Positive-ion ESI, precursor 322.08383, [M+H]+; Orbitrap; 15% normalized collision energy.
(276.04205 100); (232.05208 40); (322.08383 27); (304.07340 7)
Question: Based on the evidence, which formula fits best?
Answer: C16H16ClNO4
Question: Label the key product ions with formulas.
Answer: 304.07340 C16H15ClNO3+; 276.04205 C14H11ClNO3+; 232.05208 C13H11ClNO+
Question: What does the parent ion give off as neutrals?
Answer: H2O (water) to 304.07340, C2H6O (ethanol) to 276.04205
Question: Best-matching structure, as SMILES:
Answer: CCOC(=O)c1cc(-c2cc(Cl)ccc2C(=O)O)n(C)c1C
Question: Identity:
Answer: 4-Chloro-2-(4-(ethoxycarbonyl)-1,5-dimethyl-1H-pyrrol-2-yl)benzoic acid
